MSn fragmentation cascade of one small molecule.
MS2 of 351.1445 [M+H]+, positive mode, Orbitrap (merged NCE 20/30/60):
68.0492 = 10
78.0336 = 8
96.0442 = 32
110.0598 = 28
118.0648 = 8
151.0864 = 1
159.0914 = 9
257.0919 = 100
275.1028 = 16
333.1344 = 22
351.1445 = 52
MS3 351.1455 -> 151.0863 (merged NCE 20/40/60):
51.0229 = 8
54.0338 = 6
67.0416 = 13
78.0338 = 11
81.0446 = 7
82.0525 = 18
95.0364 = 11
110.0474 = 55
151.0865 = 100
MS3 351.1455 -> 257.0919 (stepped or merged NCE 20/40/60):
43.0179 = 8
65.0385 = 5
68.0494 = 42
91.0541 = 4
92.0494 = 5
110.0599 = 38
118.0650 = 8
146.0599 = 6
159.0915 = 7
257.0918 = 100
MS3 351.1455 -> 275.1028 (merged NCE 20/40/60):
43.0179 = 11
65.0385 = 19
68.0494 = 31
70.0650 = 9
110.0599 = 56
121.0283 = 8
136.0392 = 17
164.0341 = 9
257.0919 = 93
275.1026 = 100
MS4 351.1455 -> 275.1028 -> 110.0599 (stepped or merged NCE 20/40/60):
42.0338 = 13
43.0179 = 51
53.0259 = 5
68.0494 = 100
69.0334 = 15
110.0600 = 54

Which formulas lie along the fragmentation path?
C19H19N4O3+ -(C11H8N2O2)-> C8H11N2O+
C19H19N4O3+ -(C5H6N2)-> C14H13N2O3+
1. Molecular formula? C19H18N4O3
2. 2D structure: Cc1noc(C)c1CC(=O)Nc1cccc(C(=O)Nc2ccccn2)c1
